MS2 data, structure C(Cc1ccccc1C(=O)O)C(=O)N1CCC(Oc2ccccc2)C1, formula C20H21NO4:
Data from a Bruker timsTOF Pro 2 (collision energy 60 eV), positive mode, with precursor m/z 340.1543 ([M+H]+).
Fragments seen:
77.0392	29 <C6H5+>
91.0548	23 <C7H7+>
103.0550	100 <C8H7+>
105.0705	5 <C8H9+>
107.0500	4 <C7H7O+>
115.0542	12 <C9H7+>
117.0698	6 <C9H9+>
119.0496	16 <C8H7O+>
130.0650	4 <C9H8N+>
131.0497	58 <C9H7O+>
142.0658	3 <C10H8N+>
144.0810	3 <C10H10N+>
146.0608	14 <C9H8NO+>
160.0760	42 <C10H10NO+>
172.0765	4 <C11H10NO+>
200.1075	7 <C13H14NO+>
